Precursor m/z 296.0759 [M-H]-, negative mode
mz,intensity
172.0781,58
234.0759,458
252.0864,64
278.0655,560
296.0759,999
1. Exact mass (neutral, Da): 297.0842
2. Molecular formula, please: C12H16BNO5S
3. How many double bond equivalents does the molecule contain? 6
4. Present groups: carboxylic acid, amide, thiophene
5. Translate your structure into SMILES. O=C(O)CC1CCC(NC(=O)Cc2cccs2)B(O)O1
6. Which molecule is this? Vaborbactam
7. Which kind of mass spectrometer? Orbitrap ID-X
8. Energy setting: 20% (normalized)
